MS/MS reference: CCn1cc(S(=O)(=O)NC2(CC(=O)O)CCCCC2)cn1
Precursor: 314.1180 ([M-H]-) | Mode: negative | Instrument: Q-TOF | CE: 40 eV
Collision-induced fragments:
77.9662 → 75 [NO2S-]
95.0621 → 43 [C5H7N2-]
117.9833 → 4
147.0230 → 3 [C4H7N2O2S-]
174.0342 → 100 [C5H8N3O2S-]
254.0972 → 2 [C11H16N3O2S-]
CCS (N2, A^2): 168.1
